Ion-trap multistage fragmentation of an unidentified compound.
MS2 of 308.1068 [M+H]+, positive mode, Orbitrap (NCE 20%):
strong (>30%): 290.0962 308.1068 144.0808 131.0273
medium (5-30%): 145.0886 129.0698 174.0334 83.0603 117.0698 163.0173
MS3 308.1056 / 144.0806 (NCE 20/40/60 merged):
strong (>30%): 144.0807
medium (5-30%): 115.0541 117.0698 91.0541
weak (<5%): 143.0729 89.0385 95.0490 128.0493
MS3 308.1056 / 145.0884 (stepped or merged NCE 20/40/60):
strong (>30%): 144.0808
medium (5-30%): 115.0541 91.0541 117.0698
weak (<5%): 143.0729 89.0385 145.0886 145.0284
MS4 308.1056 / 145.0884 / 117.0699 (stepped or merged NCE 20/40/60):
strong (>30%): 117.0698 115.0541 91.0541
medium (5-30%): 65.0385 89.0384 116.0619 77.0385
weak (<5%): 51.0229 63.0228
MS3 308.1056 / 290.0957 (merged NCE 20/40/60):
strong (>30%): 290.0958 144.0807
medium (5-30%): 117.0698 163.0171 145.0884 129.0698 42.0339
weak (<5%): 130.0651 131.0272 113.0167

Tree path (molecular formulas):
C14H18N3O3S+, minus C4H8N2O3S gives C10H10N+
C14H18N3O3S+, minus C4H7N2O3S gives C10H11N+, minus CH2N gives C9H9+
C14H18N3O3S+, minus H2O gives C14H16N3O2S+
1. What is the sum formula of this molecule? C14H17N3O3S
2. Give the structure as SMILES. Cn1cnc(S(=O)(=O)NCC2Cc3ccccc3CO2)c1
